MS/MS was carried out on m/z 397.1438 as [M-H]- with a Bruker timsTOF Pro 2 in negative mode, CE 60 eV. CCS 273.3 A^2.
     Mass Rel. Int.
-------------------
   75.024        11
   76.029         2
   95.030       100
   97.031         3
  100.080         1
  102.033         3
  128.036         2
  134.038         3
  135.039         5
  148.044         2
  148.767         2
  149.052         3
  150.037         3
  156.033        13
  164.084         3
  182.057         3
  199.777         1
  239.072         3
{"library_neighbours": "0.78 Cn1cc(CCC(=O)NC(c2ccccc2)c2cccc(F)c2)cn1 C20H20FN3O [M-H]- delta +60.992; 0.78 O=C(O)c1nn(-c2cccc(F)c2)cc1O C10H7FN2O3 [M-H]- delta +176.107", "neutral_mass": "398.1503", "formula": "C19H19FN6O3", "rdbe": "13", "smiles": "Cn1cc(N2CCCC(NC(=O)c3nn(-c4ccccc4F)cc3O)C2=O)cn1"}
